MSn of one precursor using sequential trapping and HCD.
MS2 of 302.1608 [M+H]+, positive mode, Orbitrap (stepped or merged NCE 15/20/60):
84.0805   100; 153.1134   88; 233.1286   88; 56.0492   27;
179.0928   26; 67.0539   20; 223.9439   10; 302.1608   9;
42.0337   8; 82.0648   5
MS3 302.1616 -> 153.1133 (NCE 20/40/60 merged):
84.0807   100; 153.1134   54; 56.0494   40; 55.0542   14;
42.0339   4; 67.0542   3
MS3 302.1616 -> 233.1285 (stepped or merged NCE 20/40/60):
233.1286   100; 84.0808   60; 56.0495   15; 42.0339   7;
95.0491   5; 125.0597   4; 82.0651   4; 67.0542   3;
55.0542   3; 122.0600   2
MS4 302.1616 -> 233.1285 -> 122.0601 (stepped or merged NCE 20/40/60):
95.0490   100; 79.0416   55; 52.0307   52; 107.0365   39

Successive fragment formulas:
C15H20N5O2+ -(C8H7NO2)-> C7H13N4+
C15H20N5O2+ -(C2H3N3)-> C13H17N2O2+ -(C6H9NO)-> C7H8NO+
Formula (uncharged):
C15H19N5O2
Best-matching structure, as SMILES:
COc1cccc(NC(=O)N2CCCC2Cn2cncn2)c1
